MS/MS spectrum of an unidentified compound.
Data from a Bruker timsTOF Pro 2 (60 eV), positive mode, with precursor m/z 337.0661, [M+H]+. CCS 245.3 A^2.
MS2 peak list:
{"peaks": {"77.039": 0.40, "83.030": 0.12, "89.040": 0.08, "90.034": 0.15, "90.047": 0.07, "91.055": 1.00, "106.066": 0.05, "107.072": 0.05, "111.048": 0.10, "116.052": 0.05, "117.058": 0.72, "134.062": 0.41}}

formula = C15H13FN2O4S
smiles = O=C1OCCN1c1ccc(S(=O)(=O)Nc2ccccc2F)cc1
name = N-(2-fluorophenyl)-4-(2-oxo-1,3-oxazolidin-3-yl)benzene-1-sulfonamide
